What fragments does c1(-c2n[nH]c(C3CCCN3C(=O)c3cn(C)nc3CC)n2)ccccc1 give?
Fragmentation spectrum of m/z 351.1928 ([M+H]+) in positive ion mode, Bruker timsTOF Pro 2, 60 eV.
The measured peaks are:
137.071:1.00
122.048:0.09
119.061:0.03
109.077:0.27
96.045:0.03
94.053:0.05
92.050:0.09
84.045:0.02
83.062:0.03
82.066:0.04
82.030:0.06
80.050:0.02
68.050:0.02
